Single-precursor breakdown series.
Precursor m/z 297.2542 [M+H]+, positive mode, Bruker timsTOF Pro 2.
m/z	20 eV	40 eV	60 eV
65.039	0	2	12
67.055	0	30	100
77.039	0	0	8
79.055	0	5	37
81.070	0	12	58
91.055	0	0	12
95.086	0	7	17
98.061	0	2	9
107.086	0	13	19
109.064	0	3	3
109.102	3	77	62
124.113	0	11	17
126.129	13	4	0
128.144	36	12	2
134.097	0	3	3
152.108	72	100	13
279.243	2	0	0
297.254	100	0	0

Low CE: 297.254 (C17H33N2O2+) most intense. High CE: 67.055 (C5H7+) most intense.
1. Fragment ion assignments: 152.108 C9H14NO+, 128.144 C8H18N+, 126.129 C8H16N+, 124.113 C8H14N+, 109.102 C8H13+, 107.086 C8H11+, 95.086 C7H11+, 91.055 C7H7+
2. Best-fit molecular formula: C17H32N2O2
3. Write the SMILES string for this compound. CC(C)CC(CCO)CNC(=O)N1CCC2CCCCC21
